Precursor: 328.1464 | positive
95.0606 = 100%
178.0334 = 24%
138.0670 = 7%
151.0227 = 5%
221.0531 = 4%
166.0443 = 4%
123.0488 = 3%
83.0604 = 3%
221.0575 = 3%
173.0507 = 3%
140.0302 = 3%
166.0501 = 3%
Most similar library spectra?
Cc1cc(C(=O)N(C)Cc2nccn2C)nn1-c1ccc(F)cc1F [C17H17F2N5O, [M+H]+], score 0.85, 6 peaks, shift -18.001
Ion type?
[M+H]+
Formula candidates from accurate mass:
C15H19F2N3O3 (-1.0 ppm), C14H27Cl2NO3 (+7.1 ppm), C15H22FN3O2S (-7.8 ppm); 44 CHNOPSFCl formulas within 10 ppm
Which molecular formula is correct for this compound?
C15H19F2N3O3
State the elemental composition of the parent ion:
C15H20F2N3O3+
Putative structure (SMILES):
Cn1nccc1C(NC(=O)CC12CCCCC1C2(F)F)C(=O)O
Instrument:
Bruker timsTOF Pro 2
Collision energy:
60 eV
Collision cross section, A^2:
174.9
